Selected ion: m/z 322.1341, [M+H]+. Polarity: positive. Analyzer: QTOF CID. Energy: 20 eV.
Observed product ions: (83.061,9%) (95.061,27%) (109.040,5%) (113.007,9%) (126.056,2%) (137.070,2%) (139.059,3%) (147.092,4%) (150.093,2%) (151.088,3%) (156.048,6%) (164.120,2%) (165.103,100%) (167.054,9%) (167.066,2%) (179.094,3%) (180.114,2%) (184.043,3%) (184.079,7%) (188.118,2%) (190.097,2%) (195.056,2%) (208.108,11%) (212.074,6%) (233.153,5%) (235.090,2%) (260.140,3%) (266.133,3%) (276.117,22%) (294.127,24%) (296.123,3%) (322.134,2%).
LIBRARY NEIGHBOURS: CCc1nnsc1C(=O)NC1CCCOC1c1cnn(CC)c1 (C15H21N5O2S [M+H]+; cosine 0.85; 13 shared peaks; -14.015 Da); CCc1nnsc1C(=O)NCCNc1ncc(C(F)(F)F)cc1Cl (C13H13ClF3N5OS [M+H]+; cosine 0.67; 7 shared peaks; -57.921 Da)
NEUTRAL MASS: 321.1259
CANDIDATE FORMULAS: C11H17F6N3O (-2.4 ppm), C14H19N5O2S (+2.7 ppm), C16H17F2N3O2 (-6.4 ppm), C18H21ClFNO (-8.6 ppm); 46 CHNOPSFCl formulas within 10 ppm
FORMULA: C14H19N5O2S
SMILES: CCc1nnsc1C(=O)NC1CCCOC1c1cnn(C)c1
